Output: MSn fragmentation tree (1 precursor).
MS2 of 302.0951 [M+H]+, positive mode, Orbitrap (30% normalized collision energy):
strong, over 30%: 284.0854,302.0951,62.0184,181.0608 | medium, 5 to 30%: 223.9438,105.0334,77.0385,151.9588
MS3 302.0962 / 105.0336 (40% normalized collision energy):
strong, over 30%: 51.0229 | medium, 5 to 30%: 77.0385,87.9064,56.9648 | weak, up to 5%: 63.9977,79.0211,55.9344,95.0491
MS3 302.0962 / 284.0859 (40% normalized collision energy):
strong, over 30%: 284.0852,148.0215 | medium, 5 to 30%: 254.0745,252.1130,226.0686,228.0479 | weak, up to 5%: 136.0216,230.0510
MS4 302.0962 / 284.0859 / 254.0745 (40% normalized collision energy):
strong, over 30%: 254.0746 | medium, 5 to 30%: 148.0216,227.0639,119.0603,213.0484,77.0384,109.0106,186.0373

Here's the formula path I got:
C15H16N3O2S+, minus C8H11N3OS gives C7H5O+
C15H16N3O2S+, minus H2O gives C15H14N3OS+, minus CH2O gives C14H12N3S+
Based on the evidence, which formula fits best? C15H15N3O2S. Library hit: N-[2-(methylsulfanyl)phenyl]-5H,7H,8H-pyrano[4,3-c]pyridazine-3-carboxamide. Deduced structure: CSc1ccccc1NC(=O)c1cc2c(nn1)CCOC2.
